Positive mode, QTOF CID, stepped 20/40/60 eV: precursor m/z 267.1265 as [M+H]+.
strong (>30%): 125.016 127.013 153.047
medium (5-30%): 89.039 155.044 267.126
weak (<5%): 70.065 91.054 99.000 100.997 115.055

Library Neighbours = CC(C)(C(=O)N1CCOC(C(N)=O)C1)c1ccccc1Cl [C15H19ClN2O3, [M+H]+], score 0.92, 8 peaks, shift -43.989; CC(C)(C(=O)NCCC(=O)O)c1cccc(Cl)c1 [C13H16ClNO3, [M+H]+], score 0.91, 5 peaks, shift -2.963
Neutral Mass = 266.1186
Formula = C14H19ClN2O
Fragments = 153.047 C9H10Cl+; 125.016 C7H6Cl+
Groups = amide, primary amine, benzene ring, pyrrolidine, aryl chloride
Smiles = CC(C)(C(=O)N1CCC(N)C1)c1ccccc1Cl
